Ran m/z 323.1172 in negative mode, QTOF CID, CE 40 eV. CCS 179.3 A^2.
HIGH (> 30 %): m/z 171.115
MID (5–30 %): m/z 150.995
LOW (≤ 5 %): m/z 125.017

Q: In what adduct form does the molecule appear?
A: [M-H]-
Q: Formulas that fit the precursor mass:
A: C16H21ClN2O3 (+1.3 ppm), C11H22Cl2N6O (+3.9 ppm), C11H21ClF4N2O2 (+5.3 ppm); 48 CHNOPSFCl formulas within 10 ppm
Q: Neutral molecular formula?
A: C16H21ClN2O3
Q: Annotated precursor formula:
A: C16H20ClN2O3-
Q: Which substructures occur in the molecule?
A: carboxylic acid, amide, tertiary amine, benzene ring, piperazine, aryl chloride
Q: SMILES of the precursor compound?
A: O=C(O)CCCN1CCN(C(=O)Cc2ccc(Cl)cc2)CC1
